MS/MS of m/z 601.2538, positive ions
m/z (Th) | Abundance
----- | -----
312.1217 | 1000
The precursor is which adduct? [2M+Na]+
Formula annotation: C16H19NO4
Index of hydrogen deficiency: 8
Instrument: Bruker timsTOF Pro 2
Energy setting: 40 eV
Collision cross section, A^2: 244.2
